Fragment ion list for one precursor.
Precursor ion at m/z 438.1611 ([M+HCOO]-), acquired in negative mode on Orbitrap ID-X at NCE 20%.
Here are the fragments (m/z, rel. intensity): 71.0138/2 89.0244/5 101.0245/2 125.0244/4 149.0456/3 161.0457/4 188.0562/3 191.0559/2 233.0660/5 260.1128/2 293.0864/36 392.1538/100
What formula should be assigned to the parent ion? C17H28NO12-. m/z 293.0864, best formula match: C11H17O9-. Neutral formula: C16H27NO10. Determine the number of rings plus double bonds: 4. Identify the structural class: Carbohydrates and carbohydrate conjugates. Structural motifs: alcohol; nitrile; glycoside. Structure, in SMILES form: CC(C)C(C#N)OC1OC(COC2OCC(O)(CO)C2O)C(O)C(O)C1O.
